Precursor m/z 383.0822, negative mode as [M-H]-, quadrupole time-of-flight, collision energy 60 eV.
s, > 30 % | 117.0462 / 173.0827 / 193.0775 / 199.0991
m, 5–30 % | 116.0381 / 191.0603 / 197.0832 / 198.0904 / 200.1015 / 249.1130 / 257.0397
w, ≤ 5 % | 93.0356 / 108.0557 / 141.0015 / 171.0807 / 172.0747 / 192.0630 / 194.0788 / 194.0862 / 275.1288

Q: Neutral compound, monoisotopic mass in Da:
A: 384.0892
Q: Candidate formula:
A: C18H16N4O4S
Q: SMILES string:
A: O=C(O)c1cccc(S(=O)(=O)Nc2cccc(-c3nnc4n3CCC4)c2)c1
